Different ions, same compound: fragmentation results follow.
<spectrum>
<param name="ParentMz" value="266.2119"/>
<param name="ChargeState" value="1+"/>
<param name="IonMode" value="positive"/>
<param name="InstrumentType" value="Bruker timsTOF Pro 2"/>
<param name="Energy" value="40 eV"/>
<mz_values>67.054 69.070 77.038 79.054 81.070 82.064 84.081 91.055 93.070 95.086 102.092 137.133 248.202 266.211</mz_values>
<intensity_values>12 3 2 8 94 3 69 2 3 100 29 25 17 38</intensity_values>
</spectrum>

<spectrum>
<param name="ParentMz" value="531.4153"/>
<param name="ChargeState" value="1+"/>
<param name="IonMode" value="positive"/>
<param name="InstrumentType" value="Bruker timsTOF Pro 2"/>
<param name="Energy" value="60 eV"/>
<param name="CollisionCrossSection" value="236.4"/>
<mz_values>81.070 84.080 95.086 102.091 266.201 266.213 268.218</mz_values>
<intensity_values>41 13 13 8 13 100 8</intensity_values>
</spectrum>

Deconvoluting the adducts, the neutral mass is 265.2046 from 266.2119 as [M+H]+, 265.2040 from 531.4153 as [2M+H]+.
Elemental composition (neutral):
C16H27NO2
Fragment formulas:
from the [2M+H]+ precursor, 266.213 C16H28NO2+, 102.091 C5H12NO+, 95.086 C7H11+, 84.080 C5H10N+, 81.070 C6H9+
Resolved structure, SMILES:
C1CCCC2CC(C(=O)N3CC(C)C(O)C3)CCC12
Library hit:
1-(decahydronaphthalene-2-carbonyl)-4-methylpyrrolidin-3-ol
